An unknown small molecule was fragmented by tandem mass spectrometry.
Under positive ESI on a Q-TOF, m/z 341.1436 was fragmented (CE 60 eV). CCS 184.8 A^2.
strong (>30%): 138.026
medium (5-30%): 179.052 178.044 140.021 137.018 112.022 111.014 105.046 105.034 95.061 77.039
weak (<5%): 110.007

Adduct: [M+H]+
Precursor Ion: C18H21N4OS+
Formula: C18H20N4OS
Smiles: CCCC(NC(=O)c1ccccc1)c1nc(-c2cnn(C)c2)cs1
